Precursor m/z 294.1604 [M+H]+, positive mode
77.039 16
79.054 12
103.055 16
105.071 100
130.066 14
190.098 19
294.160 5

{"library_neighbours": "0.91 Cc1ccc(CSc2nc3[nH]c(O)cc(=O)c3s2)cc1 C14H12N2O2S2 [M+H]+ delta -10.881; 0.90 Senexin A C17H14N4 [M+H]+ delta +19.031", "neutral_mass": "293.1528", "formula": "C18H19N3O", "smiles": "CC(NC(=O)NC(C)c1ccc(C#N)cc1)c1ccccc1", "instrument": "Bruker timsTOF Pro 2", "collision_energy": "stepped 20/40/60 eV", "ccs": "173.1"}
